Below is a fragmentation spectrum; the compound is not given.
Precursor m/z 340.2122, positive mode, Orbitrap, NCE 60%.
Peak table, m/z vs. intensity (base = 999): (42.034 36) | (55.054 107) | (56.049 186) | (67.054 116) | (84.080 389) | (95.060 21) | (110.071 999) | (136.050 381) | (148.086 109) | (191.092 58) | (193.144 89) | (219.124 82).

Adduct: [M+H]+
Formula: C19H25N5O
Groups: aniline nitrogen, urea, benzene ring, piperidine, pyrimidine
Smiles: Cc1cc(NC2CCN(C(=O)Nc3ccc(C)c(C)c3)CC2)ncn1
Name: N-(3,4-Dimethylphenyl)-4-[(6-methylpyrimidin-4-yl)amino]piperidine-1-carboxamide
